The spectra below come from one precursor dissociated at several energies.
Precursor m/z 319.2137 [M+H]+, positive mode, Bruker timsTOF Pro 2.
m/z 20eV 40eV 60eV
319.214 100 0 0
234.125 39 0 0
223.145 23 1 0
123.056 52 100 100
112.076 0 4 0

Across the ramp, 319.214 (C17H27N4O2+) is the base peak at the low end and 123.056 (C6H7N2O+) at the high end.
Question: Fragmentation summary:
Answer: 234.125 C12H16N3O2+, 223.145 C12H19N2O2+, 123.056 C6H7N2O+
Question: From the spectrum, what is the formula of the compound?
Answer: C17H26N4O2
Question: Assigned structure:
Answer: Cc1c(C(=O)N2CCC(C(=O)N3CCCCC3)CC2)cnn1C
Question: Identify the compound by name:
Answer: 1-(1,5-dimethyl-1H-pyrazole-4-carbonyl)-4-(piperidine-1-carbonyl)piperidine
